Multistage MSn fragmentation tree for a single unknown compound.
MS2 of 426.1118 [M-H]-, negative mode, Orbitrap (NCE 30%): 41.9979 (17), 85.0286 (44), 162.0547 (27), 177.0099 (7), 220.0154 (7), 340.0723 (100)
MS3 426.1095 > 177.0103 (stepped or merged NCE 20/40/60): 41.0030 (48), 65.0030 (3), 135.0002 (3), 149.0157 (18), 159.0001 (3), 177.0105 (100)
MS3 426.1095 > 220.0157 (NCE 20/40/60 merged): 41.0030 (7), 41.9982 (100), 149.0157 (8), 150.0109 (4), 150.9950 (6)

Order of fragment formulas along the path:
C23H21ClNO5- -(C13H15NO4)-> C10H6ClO-
C23H21ClNO5- -(C12H14O3)-> C11H7ClNO2-
What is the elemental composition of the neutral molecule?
C23H22ClNO5
Structure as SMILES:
C(Cc1ccc(OC(C)(C)C(=O)O)cc1)NC(=O)c1ccc(-c2ccc(Cl)cc2)o1
